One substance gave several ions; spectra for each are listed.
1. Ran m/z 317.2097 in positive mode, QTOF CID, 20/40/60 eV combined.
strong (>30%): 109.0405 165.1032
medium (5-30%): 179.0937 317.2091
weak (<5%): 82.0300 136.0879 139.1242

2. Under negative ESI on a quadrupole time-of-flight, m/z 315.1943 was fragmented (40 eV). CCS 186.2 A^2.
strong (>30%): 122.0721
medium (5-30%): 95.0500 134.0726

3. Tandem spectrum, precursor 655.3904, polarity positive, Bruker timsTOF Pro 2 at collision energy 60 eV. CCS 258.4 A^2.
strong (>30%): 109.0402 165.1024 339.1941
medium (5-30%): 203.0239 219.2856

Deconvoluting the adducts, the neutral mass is 316.2024 from 317.2097 as [M+H]+; 316.2016 from 315.1943 as [M-H]-; 316.2006 from 655.3904 as [2M+Na]+.
Formula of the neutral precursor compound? C16H24N6O
Assigned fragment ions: from the [M-H]- precursor, 134.0726 C7H8N3-; 122.0721 C6H8N3-
Report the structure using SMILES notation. CCCCn1cc(C(=O)N2CCCC2c2n[nH]c(C)n2)c(C)n1
